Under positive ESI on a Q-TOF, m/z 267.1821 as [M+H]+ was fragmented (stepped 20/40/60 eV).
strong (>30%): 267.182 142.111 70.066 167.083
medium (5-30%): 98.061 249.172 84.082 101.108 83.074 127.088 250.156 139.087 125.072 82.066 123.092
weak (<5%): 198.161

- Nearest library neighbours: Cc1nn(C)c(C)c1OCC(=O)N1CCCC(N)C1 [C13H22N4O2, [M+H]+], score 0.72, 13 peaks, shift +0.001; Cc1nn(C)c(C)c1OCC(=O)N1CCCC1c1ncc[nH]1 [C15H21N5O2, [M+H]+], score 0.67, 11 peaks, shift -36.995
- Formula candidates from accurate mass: C13H22N4O2 (+2.1 ppm), C10H23FN4O3 (-2.2 ppm), C11H27N2O3P (-4.2 ppm), C12H26O6 (+7.1 ppm); 6 CHNOPSFCl formulas within 10 ppm
- Formula: C13H22N4O2
- Which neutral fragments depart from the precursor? H2O (water) to 249.172
- Which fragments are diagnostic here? 70.066 = pyrrolinium (proline/pyrrolidine immonium)
- DBE: 5
- Identify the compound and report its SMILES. Cc1nn(C)c(C)c1OCC(=O)N1CCCC1CN
